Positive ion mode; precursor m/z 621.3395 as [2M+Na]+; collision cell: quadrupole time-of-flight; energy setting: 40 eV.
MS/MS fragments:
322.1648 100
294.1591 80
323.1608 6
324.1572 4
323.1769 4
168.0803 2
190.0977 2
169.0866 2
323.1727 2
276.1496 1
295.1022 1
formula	C16H21N5O
precursor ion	C32H42N10NaO2+
fragments	322.1648 C16H21N5NaO+
groups	amide, benzene ring, pyrrolidine
smiles	O=C(Cn1nnnc1CCCc1ccccc1)N1CCCC1
name	2-[5-(3-phenylpropyl)-1H-1,2,3,4-tetrazol-1-yl]-1-(pyrrolidin-1-yl)ethan-1-one
